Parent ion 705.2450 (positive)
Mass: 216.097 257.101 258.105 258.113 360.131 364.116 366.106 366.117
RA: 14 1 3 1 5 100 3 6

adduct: [2M+Na]+
formula: C14H22F3NO3S
fragments: 216.097 C9H14F3NNa+
smiles: C12CCC(CC(CC(F)(F)F)C1)N2C(=O)CS(=O)(=O)C(C)C
instrument: Bruker timsTOF Pro 2
collision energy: 60 eV
ccs: 250.1
